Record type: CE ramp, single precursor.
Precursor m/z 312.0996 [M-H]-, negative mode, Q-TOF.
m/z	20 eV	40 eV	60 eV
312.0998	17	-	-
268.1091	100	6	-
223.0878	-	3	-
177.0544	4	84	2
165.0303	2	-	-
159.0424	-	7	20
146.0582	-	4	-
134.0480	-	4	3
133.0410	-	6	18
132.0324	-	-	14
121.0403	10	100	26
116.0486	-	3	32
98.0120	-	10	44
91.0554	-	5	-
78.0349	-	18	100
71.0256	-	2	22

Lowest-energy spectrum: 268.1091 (C15H14N3O2-) on top. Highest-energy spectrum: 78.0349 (C5H4N-) on top.
Question: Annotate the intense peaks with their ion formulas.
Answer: 268.1091 C15H14N3O2-; 133.0410 C7H5N2O-; 121.0403 C6H5N2O-; 98.0120 C3H2N2O2-; 78.0349 C5H4N-; 71.0256 C2H3N2O-
Question: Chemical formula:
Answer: C16H15N3O4
Question: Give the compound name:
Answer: 4-[(1-carbamoyl-2-phenylethyl)carbamoyl]pyridine-2-carboxylic acid
Question: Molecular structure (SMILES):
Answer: NC(=O)C(Cc1ccccc1)NC(=O)c1ccnc(C(=O)O)c1
